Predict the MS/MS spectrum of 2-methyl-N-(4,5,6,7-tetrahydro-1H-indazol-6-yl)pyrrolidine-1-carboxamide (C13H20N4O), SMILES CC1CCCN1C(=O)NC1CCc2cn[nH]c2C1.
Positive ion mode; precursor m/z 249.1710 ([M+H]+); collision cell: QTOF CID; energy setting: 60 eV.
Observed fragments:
# above 30% of base peak
94.0663 [C6H8N+]; 121.0770 [C7H9N2+]
# 5-30%
77.0400; 80.0507 [C5H6N+]; 93.0582 [C6H7N+]; 104.0501 [C7H6N+]; 106.0531 [C6H6N2+]
# below 5%
78.0347 [C5H4N+]; 86.0973 [C5H12N+]; 92.0504 [C6H6N+]; 93.0454 [C5H5N2+]; 105.0458 [C6H5N2+]; 119.0613 [C7H7N2+]
Ion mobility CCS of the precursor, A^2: 160.1
